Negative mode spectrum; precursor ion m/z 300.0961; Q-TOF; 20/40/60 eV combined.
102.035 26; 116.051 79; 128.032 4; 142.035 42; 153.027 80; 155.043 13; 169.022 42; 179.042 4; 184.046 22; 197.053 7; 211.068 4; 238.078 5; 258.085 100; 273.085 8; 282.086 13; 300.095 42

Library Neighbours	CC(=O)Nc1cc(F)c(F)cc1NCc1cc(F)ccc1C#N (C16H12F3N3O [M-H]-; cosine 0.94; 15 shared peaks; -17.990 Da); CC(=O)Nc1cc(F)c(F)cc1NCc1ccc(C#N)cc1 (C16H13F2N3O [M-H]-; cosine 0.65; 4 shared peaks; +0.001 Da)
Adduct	[M-H]-
Formula	C16H13F2N3O
Fragments	282.086 C16H10F2N3-, 258.085 C14H10F2N3-, 184.046 C8H6F2N2O-, 169.022 C7H3F2N2O-, 155.043 C7H5F2N2-, 153.027 C7H3F2N2-, 142.035 C6H4F2N2-, 102.035 C7H4N-
Smiles	CC(=O)Nc1cc(F)c(F)cc1NCc1ccccc1C#N
